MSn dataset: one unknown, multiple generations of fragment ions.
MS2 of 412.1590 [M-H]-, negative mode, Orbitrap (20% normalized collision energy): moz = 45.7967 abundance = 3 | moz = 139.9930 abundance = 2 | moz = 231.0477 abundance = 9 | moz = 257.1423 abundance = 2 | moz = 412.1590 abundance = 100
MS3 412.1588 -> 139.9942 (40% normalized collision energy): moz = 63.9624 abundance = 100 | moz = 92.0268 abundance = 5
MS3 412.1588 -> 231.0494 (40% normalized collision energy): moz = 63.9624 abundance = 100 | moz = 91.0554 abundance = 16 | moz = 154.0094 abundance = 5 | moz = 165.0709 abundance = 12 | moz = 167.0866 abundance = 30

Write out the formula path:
C23H26NO4S- -(C17H22NO2)-> C6H4O2S-
C23H26NO4S- -(C10H15NO2)-> C13H11O2S-
FORMULA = C23H27NO4S
SMILES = CC1(CNC(=O)c2cccc(S(=O)(=O)Cc3ccccc3)c2)CCOC1C1CC1
